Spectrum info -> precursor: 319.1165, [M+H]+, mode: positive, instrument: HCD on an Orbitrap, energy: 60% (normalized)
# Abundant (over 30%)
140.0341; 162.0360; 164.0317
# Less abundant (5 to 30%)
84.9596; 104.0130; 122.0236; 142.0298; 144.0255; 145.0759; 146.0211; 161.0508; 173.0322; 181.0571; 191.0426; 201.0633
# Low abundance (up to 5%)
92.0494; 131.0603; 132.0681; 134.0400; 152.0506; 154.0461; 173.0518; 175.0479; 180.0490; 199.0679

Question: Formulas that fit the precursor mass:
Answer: C16H13F3N4 (0.0 ppm), C12H18F4O5 (+0.6 ppm), C18H19FO2S (+0.8 ppm), C10H23FN2O4S2 (+2.8 ppm), C9H20ClFN4O5 (-4.4 ppm); 31 CHNOPSFCl formulas within 5 ppm
Question: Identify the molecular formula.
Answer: C16H13F3N4
Question: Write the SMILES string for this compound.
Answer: FC(F)(F)c1cccc(N2CC(n3cnc4ccccc43)C2)n1
